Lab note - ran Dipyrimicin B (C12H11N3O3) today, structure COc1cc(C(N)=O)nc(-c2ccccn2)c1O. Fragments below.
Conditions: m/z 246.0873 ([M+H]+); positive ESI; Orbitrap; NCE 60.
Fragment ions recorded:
STRONG, above 30% of base peak | 130.0525 158.0475
MEDIUM, 5-30% | 79.0414 103.0415 117.0573 129.0447 142.0527 146.0601
WEAK, below 5% | 96.0442 118.0651 131.0365 141.0448 145.0397 145.0761 173.0712 186.0428 201.0663
